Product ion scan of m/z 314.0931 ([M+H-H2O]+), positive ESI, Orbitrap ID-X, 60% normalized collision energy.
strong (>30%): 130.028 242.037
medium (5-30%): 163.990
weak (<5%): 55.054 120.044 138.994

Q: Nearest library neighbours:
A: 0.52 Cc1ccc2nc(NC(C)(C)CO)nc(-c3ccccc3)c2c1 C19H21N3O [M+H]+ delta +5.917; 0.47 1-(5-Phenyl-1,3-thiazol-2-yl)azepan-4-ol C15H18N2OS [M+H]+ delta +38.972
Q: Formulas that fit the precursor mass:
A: C16H14FN3O4 (-1.3 ppm), C8H16ClF2N7O3 (-2.2 ppm), C18H18ClNO3 (-3.4 ppm); 37 CHNOPSFCl formulas within 5 ppm
Q: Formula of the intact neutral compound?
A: C18H18ClNO3
Q: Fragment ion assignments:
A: 242.037 C14H9ClNO+, 130.028 C8H4NO+
Q: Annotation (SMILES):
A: CCC(CO)NC(=O)c1ccccc1C(=O)c1ccc(Cl)cc1
